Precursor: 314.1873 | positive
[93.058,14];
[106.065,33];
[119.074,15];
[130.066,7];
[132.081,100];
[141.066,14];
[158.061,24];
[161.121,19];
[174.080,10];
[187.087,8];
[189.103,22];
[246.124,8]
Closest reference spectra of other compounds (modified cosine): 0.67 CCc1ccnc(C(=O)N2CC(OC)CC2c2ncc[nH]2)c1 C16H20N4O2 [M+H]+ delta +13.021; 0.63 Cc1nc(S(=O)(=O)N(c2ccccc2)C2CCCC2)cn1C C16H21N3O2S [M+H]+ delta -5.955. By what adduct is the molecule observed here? [M+H]+. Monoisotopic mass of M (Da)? 313.1790. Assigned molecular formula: C18H23N3O2. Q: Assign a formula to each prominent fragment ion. 246.124 C13H16N3O2+; 161.121 C11H15N+; 141.066 C6H9N2O2+; 132.081 C9H10N+; 130.066 C9H8N+; 119.074 C8H9N+; 106.065 C7H8N+; 93.058 C6H7N+. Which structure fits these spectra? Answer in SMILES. Cn1c(CN(c2ccccc2)C2CCCC2)cc(=O)n(C)c1=O. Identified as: 6-{[cyclopentyl(phenyl)amino]methyl}-1,3-dimethyl-1,2,3,4-tetrahydropyrimidine-2,4-dione. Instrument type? Bruker timsTOF Pro 2. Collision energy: 40 eV. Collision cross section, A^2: 175.1.
